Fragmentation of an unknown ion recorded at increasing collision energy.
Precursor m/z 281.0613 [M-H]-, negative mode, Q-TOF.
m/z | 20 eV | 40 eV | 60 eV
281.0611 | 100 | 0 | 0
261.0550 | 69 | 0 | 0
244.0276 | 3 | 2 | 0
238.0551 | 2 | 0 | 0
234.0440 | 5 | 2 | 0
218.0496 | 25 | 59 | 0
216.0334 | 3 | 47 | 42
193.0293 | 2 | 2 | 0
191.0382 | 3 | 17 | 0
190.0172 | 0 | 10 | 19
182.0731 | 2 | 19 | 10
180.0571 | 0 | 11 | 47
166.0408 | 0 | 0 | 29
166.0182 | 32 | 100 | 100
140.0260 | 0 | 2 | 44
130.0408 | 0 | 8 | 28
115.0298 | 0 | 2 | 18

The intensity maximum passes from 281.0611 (C12H11ClFN4O-) at low energy to 166.0182 (C7H5ClN3-) at high energy.
{"fragments": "261.0550 C12H10ClN4O-, 218.0496 C11H9ClN3-, 216.0334 C11H7ClN3-, 191.0382 C10H8ClN2-, 190.0172 C9H5ClN3-, 180.0571 C11H6N3-, 166.0182 C7H5ClN3-, 130.0408 C7H4N3-", "formula": "C12H12ClFN4O", "smiles": "Cc1c(Cl)cnc(N2CC(F)CC2C(N)=O)c1C#N", "name": "(2S,4R)-1-(5-chloro-3-cyano-4-methylpyridin-2-yl)-4-fluoropyrrolidine-2-carboxamide"}
